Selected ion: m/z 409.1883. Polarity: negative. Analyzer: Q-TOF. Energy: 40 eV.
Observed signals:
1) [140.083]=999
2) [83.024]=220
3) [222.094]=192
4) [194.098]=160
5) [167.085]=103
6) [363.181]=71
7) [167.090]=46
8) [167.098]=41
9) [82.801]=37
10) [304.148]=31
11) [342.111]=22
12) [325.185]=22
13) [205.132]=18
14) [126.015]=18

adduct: [M+HCOO]-
neutral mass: 364.1899
neutral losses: CH2O2 (formic acid from the adduct) to 363.181
formula: C21H24N4O2
groups: urea, benzene ring, piperazine
smiles: Cc1cccc(-c2ccc(CNC(=O)N3CCN4C(=O)NCC4C3)cc2)c1
